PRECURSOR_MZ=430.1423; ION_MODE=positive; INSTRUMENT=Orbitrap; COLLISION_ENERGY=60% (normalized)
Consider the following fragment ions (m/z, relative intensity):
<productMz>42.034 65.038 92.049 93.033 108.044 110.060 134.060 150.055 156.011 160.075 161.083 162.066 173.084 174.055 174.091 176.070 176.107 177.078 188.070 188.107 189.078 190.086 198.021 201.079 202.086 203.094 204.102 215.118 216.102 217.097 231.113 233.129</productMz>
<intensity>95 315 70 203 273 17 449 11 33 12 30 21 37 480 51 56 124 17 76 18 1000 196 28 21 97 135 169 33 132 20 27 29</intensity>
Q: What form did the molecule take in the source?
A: [M+H]+
Q: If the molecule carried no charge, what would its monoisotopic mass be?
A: 429.1358
Q: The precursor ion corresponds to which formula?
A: C21H24N3O5S+
Q: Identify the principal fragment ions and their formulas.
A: 189.078 C11H11NO2+; 174.055 C10H8NO2+; 134.060 C8H8NO+; 108.044 C6H6NO+; 65.038 C5H5+
Q: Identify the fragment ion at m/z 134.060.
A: C8H8NO+
Q: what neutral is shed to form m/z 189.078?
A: C10H13N2O3S
Q: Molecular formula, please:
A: C21H23N3O5S
Q: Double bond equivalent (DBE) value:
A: 12
Q: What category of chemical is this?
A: Benzenoids > Benzene and substituted derivatives
Q: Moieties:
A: amide, lactam, methoxy, sulfonamide, benzene ring, pyrrolidine
Q: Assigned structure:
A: COc1ccc2c(c1)C1(CCN(S(=O)(=O)c3ccc(NC(C)=O)cc3)C1)C(=O)N2C
Q: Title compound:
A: N-[4-({5-METHOXY-1-METHYL-2-OXO-1,2-DIHYDROSPIRO[INDOLE-3,3'-PYRROLIDIN]-1'-YL}SULFONYL)PHENYL]ACETAMIDE
